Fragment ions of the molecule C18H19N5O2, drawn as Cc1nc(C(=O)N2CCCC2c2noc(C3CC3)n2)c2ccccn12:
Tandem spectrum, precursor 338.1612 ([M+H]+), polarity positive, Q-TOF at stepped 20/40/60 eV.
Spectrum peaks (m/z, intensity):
mz <- c(90.034, 104.050, 105.045, 119.037, 131.061, 159.056, 228.113, 338.162)
rel_int <- c(34, 28, 58, 36, 177, 999, 49, 60)
assignment <- c(NA, NA, "C6H5N2+", NA, "C8H7N2+", "C9H7N2O+", "C13H14N3O+", "C18H20N5O2+")
Ion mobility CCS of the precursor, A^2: 180.6
